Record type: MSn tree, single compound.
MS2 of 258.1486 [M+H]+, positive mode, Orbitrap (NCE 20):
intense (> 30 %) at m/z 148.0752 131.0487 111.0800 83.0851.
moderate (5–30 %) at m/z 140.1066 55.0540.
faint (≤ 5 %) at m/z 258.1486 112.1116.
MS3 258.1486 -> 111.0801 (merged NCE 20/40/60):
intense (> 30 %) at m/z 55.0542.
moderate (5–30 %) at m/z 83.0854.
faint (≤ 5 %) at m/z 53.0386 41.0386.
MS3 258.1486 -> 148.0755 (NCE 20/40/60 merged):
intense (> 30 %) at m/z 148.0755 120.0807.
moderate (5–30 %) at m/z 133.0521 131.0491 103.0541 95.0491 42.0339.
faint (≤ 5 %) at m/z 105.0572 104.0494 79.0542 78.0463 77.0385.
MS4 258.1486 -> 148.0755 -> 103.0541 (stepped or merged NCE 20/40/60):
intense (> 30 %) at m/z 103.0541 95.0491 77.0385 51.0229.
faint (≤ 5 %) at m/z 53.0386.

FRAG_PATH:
C16H20NO2+ -(C9H9NO)-> C7H11O+
C16H20NO2+ -(C7H10O)-> C9H10NO+ -(CH3NO)-> C8H7+
- Formula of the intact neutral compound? C16H19NO2
- Assigned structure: CC1(C)CC(C(=O)NCc2coc3ccccc23)C1
